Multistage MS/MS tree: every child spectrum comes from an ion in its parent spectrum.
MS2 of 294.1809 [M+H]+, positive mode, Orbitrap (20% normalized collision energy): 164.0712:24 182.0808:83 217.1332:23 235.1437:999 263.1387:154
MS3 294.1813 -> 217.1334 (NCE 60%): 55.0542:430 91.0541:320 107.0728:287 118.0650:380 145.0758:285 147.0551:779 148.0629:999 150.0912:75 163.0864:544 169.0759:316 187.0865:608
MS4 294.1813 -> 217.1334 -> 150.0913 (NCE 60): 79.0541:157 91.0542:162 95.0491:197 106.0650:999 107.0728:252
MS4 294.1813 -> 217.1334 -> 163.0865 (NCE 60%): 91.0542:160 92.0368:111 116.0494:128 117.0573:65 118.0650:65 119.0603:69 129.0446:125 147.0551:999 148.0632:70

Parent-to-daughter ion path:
C15H24N3O3+ -(C2H7NO2)-> C13H17N2O+ -(C4H6)-> C9H11N2O+
1. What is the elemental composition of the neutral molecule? C15H23N3O3
2. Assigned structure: CNC(=O)C(NC(=O)c1ccc(C(C)C)[nH]c1=O)C(C)C
